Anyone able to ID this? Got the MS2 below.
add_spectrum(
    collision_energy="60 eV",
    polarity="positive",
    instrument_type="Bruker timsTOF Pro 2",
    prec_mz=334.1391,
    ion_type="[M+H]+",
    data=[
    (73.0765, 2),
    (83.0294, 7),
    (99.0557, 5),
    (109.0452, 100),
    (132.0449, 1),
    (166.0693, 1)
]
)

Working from [M+H]+: M = 334.1391 - 1.0073 = 333.1318 Da.
Within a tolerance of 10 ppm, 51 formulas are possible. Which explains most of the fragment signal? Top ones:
C12H15F4N7 -2.0 ppm, 100%
C17H20FN3OS +2.1 ppm, 100%
C14H18F3N3O3 +5.4 ppm, 100%
C10H17F2N9S +6.8 ppm, 100%
Explained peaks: C17H20FN3OS ties C12H15F4N7. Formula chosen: C17H20FN3OS (+2.1 ppm, RDBE 9).
Fragment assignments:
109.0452 C7H6F+, loss of C10H15N3OS; fluorobenzyl
99.0557 C4H7N2O+, loss of C13H14FNS
Rough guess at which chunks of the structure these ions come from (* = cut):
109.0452 *Cc1ccc(F)cc1
99.0557 *CCNC(=O)NC*
Candidate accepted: O=C(NCCN1CCc2sccc2C1)NCc1ccc(F)cc1, C17H20FN3OS.
Heads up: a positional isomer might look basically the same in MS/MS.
